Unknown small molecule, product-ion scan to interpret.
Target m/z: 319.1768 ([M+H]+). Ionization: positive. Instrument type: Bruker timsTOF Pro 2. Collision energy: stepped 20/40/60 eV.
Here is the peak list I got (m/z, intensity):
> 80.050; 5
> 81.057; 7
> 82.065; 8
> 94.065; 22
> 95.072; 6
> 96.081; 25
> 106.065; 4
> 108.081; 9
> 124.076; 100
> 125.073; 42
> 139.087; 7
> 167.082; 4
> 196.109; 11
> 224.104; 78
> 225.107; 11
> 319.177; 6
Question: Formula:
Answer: C16H22N4O3
Question: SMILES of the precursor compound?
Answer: c1(C2COCCN2Cc2cc(=O)n(C)c(=O)n2C)cccn1C
